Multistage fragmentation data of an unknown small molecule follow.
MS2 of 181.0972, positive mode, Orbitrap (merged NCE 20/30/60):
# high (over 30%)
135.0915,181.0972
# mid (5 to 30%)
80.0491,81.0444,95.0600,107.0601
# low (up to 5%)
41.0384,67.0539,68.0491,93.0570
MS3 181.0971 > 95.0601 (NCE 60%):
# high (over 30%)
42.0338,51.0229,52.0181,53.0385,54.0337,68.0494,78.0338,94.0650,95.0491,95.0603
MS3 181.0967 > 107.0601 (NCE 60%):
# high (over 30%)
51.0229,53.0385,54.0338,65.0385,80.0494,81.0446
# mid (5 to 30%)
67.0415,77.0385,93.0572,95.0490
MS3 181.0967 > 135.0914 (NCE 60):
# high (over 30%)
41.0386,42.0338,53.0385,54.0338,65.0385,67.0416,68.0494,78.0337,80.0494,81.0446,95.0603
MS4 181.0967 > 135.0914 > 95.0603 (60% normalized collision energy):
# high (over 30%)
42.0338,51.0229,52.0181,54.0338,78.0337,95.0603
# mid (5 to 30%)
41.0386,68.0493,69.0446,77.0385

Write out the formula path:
C9H13N2O2+ -(C4H6O2)-> C5H7N2+
C9H13N2O2+ -(C3H6O2)-> C6H7N2+
C9H13N2O2+ -(CH2O2)-> C8H11N2+ -(C3H4)-> C5H7N2+
{"adduct": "[M+H]+", "formula": "C9H12N2O2", "name": "2-(3-cyclopropyl-1H-pyrazol-1-yl)propanoic acid", "smiles": "CC(C(=O)O)n1ccc(C2CC2)n1"}
